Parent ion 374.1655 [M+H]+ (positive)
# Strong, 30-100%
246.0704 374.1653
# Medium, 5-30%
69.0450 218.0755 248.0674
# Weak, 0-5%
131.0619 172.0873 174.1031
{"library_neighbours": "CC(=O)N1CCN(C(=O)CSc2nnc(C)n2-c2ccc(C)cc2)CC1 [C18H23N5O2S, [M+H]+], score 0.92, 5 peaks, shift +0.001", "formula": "C18H23N5O2S", "precursor_ion": "C18H24N5O2S+", "smiles": "CC(=O)N1CCN(C(=O)CSc2nnc(C)n2-c2ccccc2C)CC1", "instrument": "Bruker timsTOF Pro 2", "collision_energy": "stepped 20/40/60 eV", "ccs": "180.8"}
